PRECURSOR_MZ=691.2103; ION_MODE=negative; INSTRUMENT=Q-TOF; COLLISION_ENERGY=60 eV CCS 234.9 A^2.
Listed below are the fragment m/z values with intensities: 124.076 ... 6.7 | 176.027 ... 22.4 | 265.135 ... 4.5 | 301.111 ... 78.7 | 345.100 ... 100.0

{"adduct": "[2M-H]-", "formula": "C18H19ClN2O3", "smiles": "c1c(Cl)cc(C(=O)N2CCC(CC(=O)O)CC2)c2nc(C)ccc12"}
